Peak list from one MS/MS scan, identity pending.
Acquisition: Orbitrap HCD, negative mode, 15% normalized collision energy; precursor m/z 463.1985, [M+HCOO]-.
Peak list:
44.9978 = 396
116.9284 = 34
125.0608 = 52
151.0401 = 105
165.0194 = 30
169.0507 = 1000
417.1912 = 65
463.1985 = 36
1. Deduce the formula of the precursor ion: C24H31O9-
2. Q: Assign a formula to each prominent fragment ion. 417.1912 C23H29O7-; 169.0507 C8H9O4-; 165.0194 C8H5O4-; 151.0401 C8H7O3-; 125.0608 C7H9O2-; 44.9978 CHO2-
3. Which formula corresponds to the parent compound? C23H30O7
4. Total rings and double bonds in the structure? 9
5. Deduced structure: CC1(C)CCCC2(C)C1C(OC(=O)C=CC=CC(=O)C(C)O)C=C1COC(=O)C12O
6. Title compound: (E,E)-6-carbonyl-7-hydroxy-2,4-octadienoic acid 6-strobilactone-B ester
7. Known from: Aspergillus ustus
